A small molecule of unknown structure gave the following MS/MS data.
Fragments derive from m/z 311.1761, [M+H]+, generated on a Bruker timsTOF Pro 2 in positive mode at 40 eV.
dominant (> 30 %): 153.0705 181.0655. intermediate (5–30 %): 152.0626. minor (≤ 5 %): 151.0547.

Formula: C19H22N2O2
Groups: amide, alcohol, tertiary amine, benzene ring, pyrrolidine
Smiles: CN(C)C1CN(C(=O)c2ccccc2-c2ccccc2)CC1O
